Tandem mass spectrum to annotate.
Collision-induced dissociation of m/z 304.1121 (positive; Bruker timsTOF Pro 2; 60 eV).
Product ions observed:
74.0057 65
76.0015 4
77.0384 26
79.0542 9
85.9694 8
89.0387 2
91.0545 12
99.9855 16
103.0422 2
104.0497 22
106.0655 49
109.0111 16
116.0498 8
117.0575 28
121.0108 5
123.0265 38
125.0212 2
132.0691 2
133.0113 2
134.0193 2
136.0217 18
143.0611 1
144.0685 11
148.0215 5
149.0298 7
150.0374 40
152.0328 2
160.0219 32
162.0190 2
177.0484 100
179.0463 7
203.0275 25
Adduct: [M+H]+
Fragments: 203.0275 C10H7N2OS+, 177.0484 C9H9N2S+, 160.0219 C9H6NS+, 79.0542 C6H7+, 77.0384 C6H5+
Formula: C15H17N3O2S
Rdbe: 9
Smiles: O=C(Nc1cc(-c2ccccc2)ns1)NC1CCCOC1
